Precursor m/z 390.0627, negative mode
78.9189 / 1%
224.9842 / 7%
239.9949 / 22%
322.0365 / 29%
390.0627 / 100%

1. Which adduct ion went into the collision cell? [M-H]-
2. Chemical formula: C16H16F3NO5S
3. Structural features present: alcohol; sulfonamide; benzene ring; furan; trifluoromethyl
4. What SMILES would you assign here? O=S(=O)(NCC(O)(c1ccco1)C1CC1)c1ccc(OC(F)(F)F)cc1
5. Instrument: Orbitrap ID-X
6. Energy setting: NCE 20%
